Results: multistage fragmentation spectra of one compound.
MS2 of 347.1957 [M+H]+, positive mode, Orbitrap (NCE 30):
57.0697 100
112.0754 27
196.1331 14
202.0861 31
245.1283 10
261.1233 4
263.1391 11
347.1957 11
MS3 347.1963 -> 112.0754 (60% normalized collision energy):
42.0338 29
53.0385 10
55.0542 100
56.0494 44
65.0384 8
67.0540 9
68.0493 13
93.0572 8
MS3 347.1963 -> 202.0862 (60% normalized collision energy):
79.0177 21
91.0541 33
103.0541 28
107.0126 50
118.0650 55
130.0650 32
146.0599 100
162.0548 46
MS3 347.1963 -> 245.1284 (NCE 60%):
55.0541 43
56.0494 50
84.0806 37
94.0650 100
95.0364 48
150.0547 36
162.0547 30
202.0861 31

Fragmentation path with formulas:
C19H27N2O4+ -(C13H17NO3)-> C6H10NO+
C19H27N2O4+ -(C7H15NO2)-> C12H12NO2+
C19H27N2O4+ -(C5H10O2)-> C14H17N2O2+
formula: C19H26N2O4
name: N-(2,3-dihydro-1,4-benzodioxin-6-yl)-1-(2,2-dimethylpropanoyl)piperidine-4-carboxamide
smiles: CC(C)(C)C(=O)N1CCC(C(=O)Nc2ccc3c(c2)OCCO3)CC1
